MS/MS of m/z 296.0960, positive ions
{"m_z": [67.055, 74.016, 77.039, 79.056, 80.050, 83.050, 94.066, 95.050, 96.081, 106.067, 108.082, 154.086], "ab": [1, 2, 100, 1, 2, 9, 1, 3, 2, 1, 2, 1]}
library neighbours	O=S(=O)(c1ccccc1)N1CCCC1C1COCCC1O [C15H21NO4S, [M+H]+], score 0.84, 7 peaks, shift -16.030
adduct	[M+H-H2O]+
formula	C14H19NO5S
diagnostic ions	77.039 = phenyl
smiles	O=C(O)C(CNS(=O)(=O)c1ccccc1)C1CCOCC1
instrument	Bruker timsTOF Pro 2
collision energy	60 eV
ccs	164.5
